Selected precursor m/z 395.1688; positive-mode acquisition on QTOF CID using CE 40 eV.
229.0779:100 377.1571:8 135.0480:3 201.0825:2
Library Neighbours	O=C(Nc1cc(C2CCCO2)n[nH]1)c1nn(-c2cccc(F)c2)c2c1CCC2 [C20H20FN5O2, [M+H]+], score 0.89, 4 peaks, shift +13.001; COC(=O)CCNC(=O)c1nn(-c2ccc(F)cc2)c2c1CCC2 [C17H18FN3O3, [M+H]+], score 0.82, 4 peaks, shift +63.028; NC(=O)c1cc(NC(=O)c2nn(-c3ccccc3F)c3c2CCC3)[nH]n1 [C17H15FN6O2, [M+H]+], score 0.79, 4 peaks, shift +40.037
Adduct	[M+H]+
Formula	C22H20F2N4O
Smiles	O=C(Nc1c(F)cccc1NC1CC1)c1nn(-c2ccccc2F)c2c1CCC2
Name	N-[2-(cyclopropylamino)-6-fluorophenyl]-1-(2-fluorophenyl)-1H,4H,5H,6H-cyclopenta[c]pyrazole-3-carboxamide
